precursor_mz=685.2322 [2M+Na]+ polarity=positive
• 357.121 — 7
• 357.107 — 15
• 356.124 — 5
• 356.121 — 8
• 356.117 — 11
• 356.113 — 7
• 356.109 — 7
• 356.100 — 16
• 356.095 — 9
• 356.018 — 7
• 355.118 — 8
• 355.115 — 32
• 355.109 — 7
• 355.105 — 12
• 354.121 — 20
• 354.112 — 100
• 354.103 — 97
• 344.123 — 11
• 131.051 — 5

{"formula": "C16H18ClN5O", "groups": "tertiary amine; benzene ring; imidazole; aryl chloride", "smiles": "CC(C)N(Cc1c[nH]cn1)Cc1nnc(-c2ccccc2Cl)o1", "instrument": "Bruker timsTOF Pro 2", "collision_energy": "20 eV", "ccs": "248.8"}
